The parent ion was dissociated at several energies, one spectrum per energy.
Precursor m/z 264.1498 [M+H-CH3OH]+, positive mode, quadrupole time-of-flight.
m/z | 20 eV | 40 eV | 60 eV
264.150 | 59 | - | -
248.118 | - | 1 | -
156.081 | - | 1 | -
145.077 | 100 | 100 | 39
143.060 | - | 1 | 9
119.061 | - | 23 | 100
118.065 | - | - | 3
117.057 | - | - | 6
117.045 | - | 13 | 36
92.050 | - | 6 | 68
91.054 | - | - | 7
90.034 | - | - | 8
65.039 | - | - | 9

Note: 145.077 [C9H9N2+] is the top peak at low CE, replaced by 119.061 [C7H7N2+] once the energy is high.
1. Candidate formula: C18H21N3O
2. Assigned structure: COC(C)c1cccc(NCc2cn3c(C)cccc3n2)c1
3. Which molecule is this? 3-(1-methoxyethyl)-N-({5-methylimidazo[1,2-a]pyridin-2-yl}methyl)aniline
